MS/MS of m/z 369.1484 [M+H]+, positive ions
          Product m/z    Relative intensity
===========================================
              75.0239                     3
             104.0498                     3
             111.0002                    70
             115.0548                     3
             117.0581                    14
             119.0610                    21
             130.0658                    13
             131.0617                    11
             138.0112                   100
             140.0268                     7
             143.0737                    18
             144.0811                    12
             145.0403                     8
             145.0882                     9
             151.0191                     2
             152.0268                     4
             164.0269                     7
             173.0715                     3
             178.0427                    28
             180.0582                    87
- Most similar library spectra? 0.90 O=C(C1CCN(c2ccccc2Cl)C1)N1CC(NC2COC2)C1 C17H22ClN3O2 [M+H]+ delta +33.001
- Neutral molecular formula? C20H21ClN4O
- Major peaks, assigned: 180.0582 C10H11ClN+, 178.0427 C10H9ClN+, 138.0112 C7H5ClN+, 119.0610 C7H7N2+, 111.0002 C6H4Cl+
- Assigned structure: O=C(CCn1cnc2ccccc21)NC1CCN(c2cccc(Cl)c2)C1
- Instrument: Bruker timsTOF Pro 2
- CE: 60 eV
- CCS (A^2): 176.6
